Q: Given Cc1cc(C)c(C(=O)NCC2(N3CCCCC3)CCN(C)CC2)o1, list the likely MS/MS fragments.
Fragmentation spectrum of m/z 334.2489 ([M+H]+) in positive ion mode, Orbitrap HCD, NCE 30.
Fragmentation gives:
249.1598	100
110.0962	45
206.1176	42
123.0439	26
206.1652	5
153.1023	4
164.1070	4
44.0494	3
